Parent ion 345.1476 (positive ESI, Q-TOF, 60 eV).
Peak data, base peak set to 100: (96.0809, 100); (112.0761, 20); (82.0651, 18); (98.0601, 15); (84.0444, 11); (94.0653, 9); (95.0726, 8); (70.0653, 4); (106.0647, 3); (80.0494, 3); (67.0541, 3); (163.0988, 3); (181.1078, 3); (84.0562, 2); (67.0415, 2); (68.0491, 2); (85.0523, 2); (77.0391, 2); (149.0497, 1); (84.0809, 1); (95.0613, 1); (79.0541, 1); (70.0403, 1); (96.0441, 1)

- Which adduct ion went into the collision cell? [M+H]+
- Dominant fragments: 112.0761 C6H10NO+, 98.0601 C5H8NO+, 96.0809 C6H10N+, 94.0653 C6H8N+, 84.0444 C4H6NO+, 82.0651 C5H8N+, 80.0494 C5H6N+, 70.0653 C4H8N+
- Going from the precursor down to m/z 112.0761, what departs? C10H8FN5O
- Assigned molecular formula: C16H17FN6O2
- Molecular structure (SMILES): OC1(Cn2ccnn2)CCN(Cc2nc(-c3ccccc3F)no2)C1
